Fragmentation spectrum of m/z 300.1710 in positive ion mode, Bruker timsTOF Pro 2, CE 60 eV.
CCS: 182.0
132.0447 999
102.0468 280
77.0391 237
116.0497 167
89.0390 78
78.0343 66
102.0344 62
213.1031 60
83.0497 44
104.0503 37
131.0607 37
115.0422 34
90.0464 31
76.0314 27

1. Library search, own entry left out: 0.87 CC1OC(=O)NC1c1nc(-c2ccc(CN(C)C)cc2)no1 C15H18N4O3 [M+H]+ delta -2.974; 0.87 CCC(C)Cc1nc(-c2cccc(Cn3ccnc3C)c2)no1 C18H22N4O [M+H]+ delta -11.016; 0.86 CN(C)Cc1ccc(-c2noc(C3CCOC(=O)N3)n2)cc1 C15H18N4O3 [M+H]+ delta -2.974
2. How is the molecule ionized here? [M+H]+
3. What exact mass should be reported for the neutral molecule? 299.1634
4. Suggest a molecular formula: C17H21N3O2
5. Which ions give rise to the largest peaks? 116.0497 C8H6N+; 102.0468 C8H6+; 102.0344 C7H4N+; 89.0390 C7H5+; 77.0391 C6H5+
6. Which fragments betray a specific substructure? 77.0391 = phenyl
7. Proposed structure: c1ccc(CN2CCOCC2)cc1-c1noc(C(C)=CC)n1
